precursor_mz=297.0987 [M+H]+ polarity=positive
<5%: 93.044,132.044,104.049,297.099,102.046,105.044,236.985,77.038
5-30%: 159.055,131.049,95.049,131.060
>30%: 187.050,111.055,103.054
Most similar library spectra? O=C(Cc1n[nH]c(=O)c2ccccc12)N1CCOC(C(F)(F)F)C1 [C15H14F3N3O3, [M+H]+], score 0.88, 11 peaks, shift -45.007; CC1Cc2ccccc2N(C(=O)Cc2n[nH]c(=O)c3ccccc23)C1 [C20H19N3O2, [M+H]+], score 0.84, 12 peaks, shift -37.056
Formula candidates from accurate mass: C12H21FO3S2 (-0.6 ppm), C7H14ClFN8O2 (+0.7 ppm), C15H12N4O3 (+1.6 ppm); 20 CHNOPSFCl formulas within 5 ppm
Suggest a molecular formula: C15H12N4O3
Main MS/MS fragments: 187.050 C10H7N2O2+; 159.055 C9H7N2O+; 111.055 C5H7N2O+
Please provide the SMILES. O=C(Cc1n[nH]c(=O)c2ccccc12)Nc1ccc[nH]c1=O
Instrument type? Orbitrap ID-X
Which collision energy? merged NCE 15/20/60
